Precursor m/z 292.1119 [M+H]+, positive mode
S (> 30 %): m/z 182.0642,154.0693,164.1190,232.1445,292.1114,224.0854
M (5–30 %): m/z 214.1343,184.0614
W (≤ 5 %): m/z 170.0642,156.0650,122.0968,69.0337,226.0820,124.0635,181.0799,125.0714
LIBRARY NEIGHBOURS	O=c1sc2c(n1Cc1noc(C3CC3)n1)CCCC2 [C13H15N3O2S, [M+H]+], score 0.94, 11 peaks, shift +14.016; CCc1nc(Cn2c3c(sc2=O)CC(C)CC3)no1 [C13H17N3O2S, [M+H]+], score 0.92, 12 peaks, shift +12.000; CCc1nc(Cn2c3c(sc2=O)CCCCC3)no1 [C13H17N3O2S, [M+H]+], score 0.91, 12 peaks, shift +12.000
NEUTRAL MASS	291.1041
FORMULA	C14H17N3O2S
PRECURSOR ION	C14H18N3O2S+
FRAGMENTS	224.0854 C10H14N3OS+, 182.0642 C9H12NOS+, 170.0642 C8H12NOS+, 154.0693 C8H12NS+
RDBE	8
GROUPS	thiazole
SMILES	C1Cc2c(sc(=O)n2Cc2noc(C3CC3)n2)CC1C
INSTRUMENT	Bruker timsTOF Pro 2
COLLISION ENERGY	20 eV
CCS	165.7
